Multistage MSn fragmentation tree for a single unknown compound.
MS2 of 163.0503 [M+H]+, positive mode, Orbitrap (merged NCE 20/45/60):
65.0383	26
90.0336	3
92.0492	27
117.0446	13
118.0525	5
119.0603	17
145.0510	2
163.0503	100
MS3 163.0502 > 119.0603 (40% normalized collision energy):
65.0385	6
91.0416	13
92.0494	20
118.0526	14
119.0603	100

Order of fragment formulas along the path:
C8H7N2O2+ -(CO2)-> C7H7N2+
Which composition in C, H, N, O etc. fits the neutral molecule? C8H6N2O2
Structure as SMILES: O=C(O)c1ccc2nc[nH]c2c1
